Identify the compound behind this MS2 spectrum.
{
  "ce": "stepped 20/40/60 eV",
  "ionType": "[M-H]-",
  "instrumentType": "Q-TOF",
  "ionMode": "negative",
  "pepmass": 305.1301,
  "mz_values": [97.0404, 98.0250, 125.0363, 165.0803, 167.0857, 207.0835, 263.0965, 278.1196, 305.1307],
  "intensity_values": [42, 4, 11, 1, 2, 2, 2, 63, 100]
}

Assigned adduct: [M-H]-. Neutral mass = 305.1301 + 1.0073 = 306.1374 Da.
Formula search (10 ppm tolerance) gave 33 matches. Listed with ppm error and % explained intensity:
C11H20ClFN6O +0.9 ppm, 62%
C10H20FN6O2P +1.4 ppm, 65%
C19H18N2O2 +1.8 ppm, 65%
C9H16F2N8O2 +3.1 ppm, 65%
C11H22N4O4S +3.9 ppm, 64%
Equal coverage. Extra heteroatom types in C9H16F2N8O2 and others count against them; C19H18N2O2 stands (+1.8 ppm, RDBE 12).
Major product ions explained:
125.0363 C5H5N2O2-, loss of C14H12
97.0404 C4H5N2O-, loss of C15H12O
The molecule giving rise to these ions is Cc1oncc1NC(=O)CC(c1ccccc1)c1ccccc1 (C19H18N2O2).
